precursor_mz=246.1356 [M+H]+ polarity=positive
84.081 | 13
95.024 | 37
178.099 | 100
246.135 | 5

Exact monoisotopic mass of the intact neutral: 245.1277
Anyone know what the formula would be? C12H15N5O
What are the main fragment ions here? 178.099 C9H12N3O+, 95.024 C4H3N2O+, 84.081 C5H10N+
What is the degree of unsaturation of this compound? 8
Candidate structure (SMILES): O=C(c1cc[nH]n1)N1CCCC1Cn1cccn1
Name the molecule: 1-{[1-(1H-pyrazole-3-carbonyl)pyrrolidin-2-yl]methyl}-1H-pyrazole
Instrument: Bruker timsTOF Pro 2
Which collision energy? stepped 20/40/60 eV
CCS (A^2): 151.3
